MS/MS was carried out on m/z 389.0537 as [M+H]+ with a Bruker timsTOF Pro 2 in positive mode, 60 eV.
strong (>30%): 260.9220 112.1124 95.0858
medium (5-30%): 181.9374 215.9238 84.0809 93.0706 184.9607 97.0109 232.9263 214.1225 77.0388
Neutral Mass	388.0456
Precursor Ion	C15H22BrN2O3S+
Fragments	260.9220 C8H6BrO3S+; 215.9238 C7H5BrOS+; 184.9607 C7H6BrO+; 181.9374 C7H3BrO+; 112.1124 C7H14N+; 95.0858 C7H11+; 93.0706 C7H9+; 84.0809 C5H10N+
Diagnostic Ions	84.0809 = tetrahydropyridinium (piperidine type), 77.0388 = phenyl
Formula	C15H21BrN2O3S
Rdbe	6
Groups	amide; primary amine; benzene ring; piperidine; aryl bromide
Smiles	CC(N)C1CCCCN1C(=O)c1ccc(Br)c(S(C)(=O)=O)c1
Name	1-[1-(4-bromo-3-methanesulfonylbenzoyl)piperidin-2-yl]ethan-1-amine
